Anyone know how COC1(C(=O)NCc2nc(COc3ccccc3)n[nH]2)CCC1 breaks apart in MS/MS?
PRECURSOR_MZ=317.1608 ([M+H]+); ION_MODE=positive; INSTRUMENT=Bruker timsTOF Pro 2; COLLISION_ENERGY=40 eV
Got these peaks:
Low abundance: 132.081. Less abundant: 95.048 [C6H7O+], 98.061 [C5H8NO+], 107.050 [C7H7O+], 111.067 [C4H7N4+], 122.060 [C7H8NO+], 160.076, 163.062 [C7H7N4O+], 164.106, 188.082 [C10H10N3O+], 192.101. Abundant: 85.065 [C5H9O+].
CCS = 181.6
